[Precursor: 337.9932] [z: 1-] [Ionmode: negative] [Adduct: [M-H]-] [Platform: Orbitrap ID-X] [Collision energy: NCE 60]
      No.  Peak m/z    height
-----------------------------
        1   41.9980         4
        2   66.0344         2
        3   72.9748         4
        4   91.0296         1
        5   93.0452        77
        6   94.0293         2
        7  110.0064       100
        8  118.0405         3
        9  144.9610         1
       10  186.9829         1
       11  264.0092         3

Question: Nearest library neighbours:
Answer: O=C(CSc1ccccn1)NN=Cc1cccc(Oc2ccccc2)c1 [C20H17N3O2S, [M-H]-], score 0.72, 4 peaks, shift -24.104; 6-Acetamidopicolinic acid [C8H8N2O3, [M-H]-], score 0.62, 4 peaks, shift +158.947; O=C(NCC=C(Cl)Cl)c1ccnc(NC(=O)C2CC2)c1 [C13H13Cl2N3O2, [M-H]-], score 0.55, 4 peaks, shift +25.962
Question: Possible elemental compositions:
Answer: C8H10Cl2F3N3O4 (+1.3 ppm), C14H11Cl2N3OS (+1.4 ppm), C19H8Cl2FN (-3.9 ppm); 49 CHNOPSFCl formulas within 5 ppm
Question: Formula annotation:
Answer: C14H11Cl2N3OS
Question: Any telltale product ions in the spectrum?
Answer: 41.9980 = cyanate
Question: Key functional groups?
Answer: amide; thioether; benzene ring; pyridine; aryl chloride
Question: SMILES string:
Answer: O=C(CSc1ccccn1)NN=Cc1ccc(Cl)c(Cl)c1
